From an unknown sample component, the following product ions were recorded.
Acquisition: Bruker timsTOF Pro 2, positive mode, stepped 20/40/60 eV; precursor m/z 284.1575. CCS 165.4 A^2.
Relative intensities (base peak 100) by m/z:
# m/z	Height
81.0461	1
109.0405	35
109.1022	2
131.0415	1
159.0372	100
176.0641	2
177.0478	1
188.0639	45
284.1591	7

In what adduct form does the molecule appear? [M+H-H2O]+. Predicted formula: C14H21F2N3O2. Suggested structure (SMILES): Cc1cc(C(=O)NCC2(O)CCCC2(C)C)nn1C(F)F.
